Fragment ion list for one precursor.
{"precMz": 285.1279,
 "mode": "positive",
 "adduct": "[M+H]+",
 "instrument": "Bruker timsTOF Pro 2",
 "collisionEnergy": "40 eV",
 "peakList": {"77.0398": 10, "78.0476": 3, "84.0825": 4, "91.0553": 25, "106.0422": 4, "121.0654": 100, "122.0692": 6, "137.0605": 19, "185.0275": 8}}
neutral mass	284.1195
diagnostic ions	77.0398 = phenyl
formula	C13H20N2O3S
rdbe	5
groups	methoxy, primary amine, sulfonamide, benzene ring, pyrrolidine
smiles	COc1ccc(S(=O)(=O)N2CCCC2CN)c(C)c1
